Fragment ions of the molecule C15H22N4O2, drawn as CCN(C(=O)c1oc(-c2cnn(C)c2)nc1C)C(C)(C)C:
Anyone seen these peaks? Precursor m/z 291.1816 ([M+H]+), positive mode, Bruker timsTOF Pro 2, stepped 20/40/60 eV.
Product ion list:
Strong (>30%): 235.120	291.183	164.083. Medium (5-30%): 108.056	109.041	123.056	95.061. Weak (<5%): 190.062	134.073	162.067.
